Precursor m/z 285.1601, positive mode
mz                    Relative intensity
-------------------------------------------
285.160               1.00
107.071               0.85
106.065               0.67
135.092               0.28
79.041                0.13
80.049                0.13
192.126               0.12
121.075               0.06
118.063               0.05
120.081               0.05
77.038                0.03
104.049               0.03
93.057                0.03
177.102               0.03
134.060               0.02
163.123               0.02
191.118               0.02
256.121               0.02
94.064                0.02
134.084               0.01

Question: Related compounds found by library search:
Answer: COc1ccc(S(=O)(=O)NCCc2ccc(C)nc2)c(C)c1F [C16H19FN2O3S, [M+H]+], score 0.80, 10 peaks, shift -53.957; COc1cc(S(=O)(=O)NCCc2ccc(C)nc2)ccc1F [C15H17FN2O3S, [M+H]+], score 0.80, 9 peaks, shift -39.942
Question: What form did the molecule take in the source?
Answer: [M+H]+
Question: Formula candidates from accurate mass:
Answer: C17H20N2O2 (+1.2 ppm), C16H25ClO2 (-5.2 ppm), C10H17FN8O (+6.6 ppm); 24 CHNOPSFCl formulas within 10 ppm
Question: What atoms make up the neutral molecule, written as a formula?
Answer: C17H20N2O2
Question: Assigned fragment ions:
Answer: 135.092 C8H11N2+; 107.071 C7H9N+; 106.065 C7H8N+
Question: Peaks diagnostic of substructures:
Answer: 77.038 = phenyl
Question: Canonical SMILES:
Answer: CCC(NC(=O)C(C)Oc1ccccc1)c1ccncc1
Question: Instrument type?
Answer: Bruker timsTOF Pro 2
Question: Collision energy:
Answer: stepped 20/40/60 eV
Question: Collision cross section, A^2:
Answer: 174.8
